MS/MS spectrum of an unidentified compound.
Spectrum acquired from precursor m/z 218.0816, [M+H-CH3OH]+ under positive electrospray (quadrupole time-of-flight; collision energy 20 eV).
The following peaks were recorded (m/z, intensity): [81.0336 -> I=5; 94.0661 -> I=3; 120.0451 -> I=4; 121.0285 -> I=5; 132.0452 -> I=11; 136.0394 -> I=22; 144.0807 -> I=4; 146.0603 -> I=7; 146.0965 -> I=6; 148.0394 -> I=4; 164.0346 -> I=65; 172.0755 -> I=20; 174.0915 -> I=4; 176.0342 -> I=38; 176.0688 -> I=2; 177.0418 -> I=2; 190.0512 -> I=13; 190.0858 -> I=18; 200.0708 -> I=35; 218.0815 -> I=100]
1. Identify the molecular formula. C13H15NO4
2. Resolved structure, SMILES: COC(C(=O)Nc1cccc(C(=O)O)c1)C1CC1
